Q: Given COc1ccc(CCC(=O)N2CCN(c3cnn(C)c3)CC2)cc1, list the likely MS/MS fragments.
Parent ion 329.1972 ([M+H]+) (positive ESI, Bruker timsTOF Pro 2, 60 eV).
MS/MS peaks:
121.067 901
109.078 890
83.061 662
77.040 999
CCS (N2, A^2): 171.8
